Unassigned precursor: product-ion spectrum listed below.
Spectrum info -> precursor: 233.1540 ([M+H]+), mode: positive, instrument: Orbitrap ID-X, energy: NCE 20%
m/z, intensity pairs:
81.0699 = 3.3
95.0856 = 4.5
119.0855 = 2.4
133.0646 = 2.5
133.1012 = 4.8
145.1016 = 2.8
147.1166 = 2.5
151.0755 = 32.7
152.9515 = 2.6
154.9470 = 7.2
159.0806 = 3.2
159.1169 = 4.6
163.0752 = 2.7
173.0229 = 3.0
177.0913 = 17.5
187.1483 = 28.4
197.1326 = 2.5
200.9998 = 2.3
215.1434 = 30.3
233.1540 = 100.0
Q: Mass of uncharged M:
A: 232.1463
Q: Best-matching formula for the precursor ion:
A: C15H21O2+
Q: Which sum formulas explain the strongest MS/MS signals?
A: 215.1434 C15H19O+, 187.1483 C14H19+, 177.0913 C11H13O2+, 159.1169 C12H15+, 151.0755 C9H11O2+, 133.1012 C10H13+, 95.0856 C7H11+, 81.0699 C6H9+
Q: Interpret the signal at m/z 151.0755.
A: C9H11O2+
Q: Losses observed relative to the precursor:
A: H2O (water) to 215.1434; CH2O2 (formic acid (or H2O + CO)) to 187.1483; C3H6O2 (C3H6O2 (methyl acetate or propionic acid)) to 159.1169
Q: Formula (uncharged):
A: C15H20O2
Q: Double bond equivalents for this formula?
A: 6
Q: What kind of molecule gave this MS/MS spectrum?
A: Terpene lactones
Q: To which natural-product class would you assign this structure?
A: Terpenoids / Sesquiterpenoids / Eudesmane sesquiterpenoids
Q: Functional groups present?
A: lactone
Q: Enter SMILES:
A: C=C1CCCC2(C)CC3OC(=O)C(C)=C3CC12
Q: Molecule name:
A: Atractylenolide II
